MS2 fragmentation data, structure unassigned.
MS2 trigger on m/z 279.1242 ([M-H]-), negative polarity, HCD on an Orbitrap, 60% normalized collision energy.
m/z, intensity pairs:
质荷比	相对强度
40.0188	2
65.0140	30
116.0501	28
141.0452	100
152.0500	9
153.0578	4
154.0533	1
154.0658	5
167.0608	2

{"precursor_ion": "C16H15N4O-", "fragments": "116.0501 C8H6N-; 65.0140 C3HN2-", "formula": "C16H16N4O", "smiles": "[nH]1nc(-c2c[nH]c3ccccc23)cc1C(=O)NCC1CC1"}
